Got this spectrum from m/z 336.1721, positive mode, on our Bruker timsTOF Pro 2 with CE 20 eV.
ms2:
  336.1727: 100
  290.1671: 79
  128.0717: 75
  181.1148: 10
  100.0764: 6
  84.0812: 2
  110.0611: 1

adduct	[M+H]+
candidate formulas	C17H22FN3O3 (+0.9 ppm), C11H23FN7O2P (+4.0 ppm), C20H21N3O2 (+4.3 ppm), C12H22F5N3O2 (+4.8 ppm); 35 CHNOPSFCl formulas within 10 ppm
formula	C17H22FN3O3
fragments	290.1671 C16H21FN3O+; 181.1148 C10H14FN2+; 128.0717 C6H10NO2+; 100.0764 C5H10NO+
smiles	O=C(O)C1CCCN1CC(=O)N1CCN(c2ccc(F)cc2)CC1
